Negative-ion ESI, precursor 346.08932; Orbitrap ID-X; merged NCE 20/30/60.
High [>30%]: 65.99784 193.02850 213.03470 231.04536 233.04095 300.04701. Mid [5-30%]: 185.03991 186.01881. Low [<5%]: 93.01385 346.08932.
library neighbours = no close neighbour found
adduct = [M-H]-
formula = C18H15F2NO4
precursor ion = C18H14F2NO4-
fragments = 300.04701 C16H8F2NO3-; 193.02850 C13H5O2-; 65.99784 C3NO-
rdbe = 11
class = Neoflavonoids
smiles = CCOC(=O)C1=C(N)Oc2cc(O)ccc2C1c1ccc(F)cc1F
